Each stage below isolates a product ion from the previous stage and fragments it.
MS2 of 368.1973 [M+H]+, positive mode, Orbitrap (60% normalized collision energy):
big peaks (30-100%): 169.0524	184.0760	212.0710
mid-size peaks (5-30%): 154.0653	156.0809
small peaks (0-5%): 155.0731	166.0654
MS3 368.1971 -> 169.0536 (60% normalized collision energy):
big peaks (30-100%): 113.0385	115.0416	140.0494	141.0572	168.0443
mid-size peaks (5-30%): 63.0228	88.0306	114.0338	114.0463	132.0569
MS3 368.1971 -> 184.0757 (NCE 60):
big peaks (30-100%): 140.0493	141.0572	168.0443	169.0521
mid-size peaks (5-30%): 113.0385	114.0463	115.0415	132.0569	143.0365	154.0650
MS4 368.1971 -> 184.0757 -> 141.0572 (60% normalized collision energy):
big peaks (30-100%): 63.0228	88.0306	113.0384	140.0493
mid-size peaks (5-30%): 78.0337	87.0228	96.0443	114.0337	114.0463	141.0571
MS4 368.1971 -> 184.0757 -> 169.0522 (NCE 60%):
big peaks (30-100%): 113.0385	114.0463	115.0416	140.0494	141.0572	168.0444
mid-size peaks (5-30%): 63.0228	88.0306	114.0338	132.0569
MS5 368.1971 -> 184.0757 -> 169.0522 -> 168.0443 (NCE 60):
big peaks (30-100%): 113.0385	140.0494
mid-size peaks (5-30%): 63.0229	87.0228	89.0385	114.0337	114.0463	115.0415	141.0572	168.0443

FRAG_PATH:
C21H26N3O3+ -(C9H16N2O2)-> C12H10NO+ -(C2H3O)-> C10H7N+
C21H26N3O3+ -(C9H16N2O2)-> C12H10NO+ -(CH3)-> C11H7NO+ -(H)-> C11H6NO+
Candidate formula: C21H25N3O3
Structure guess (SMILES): COc1ccc(C(=O)N2CCC(N(C)C(C)=O)CC2)cc1-c1ccccn1
